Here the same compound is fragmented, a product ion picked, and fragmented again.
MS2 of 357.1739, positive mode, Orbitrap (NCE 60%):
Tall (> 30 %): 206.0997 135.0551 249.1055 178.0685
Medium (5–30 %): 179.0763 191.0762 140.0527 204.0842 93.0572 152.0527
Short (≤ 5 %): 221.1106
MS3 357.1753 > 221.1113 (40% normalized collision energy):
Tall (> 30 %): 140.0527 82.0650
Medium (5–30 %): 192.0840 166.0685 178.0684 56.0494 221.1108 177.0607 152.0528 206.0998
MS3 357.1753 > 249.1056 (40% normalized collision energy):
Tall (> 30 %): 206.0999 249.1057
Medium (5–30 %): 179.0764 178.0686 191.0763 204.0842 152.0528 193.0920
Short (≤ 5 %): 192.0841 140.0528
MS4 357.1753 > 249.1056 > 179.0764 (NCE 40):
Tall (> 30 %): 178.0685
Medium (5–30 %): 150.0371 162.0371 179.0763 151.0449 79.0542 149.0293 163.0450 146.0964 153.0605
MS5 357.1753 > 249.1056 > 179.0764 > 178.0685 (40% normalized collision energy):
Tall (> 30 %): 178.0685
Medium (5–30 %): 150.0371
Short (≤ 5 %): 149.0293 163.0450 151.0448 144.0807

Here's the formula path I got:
C19H25N4OS+ -(C7H8N2O)-> C12H17N2S+
C19H25N4OS+ -(C6H8N2)-> C13H17N2OS+ -(C3H4NO)-> C10H13NS+ -(H)-> C10H12NS+
adduct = [M+H]+
formula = C19H24N4OS
smiles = O=C(NCc1ccncc1)N1CCC(c2nc3c(s2)CCCC3)CC1
